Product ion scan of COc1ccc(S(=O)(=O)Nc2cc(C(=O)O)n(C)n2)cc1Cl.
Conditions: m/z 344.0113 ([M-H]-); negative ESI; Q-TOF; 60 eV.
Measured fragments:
105.0223 3%; 111.0002 3% "C6H4Cl-"; 140.9986 100%; 204.9609 30%; 219.9840 12% "C7H7ClNO3S-"
CCS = 170.2
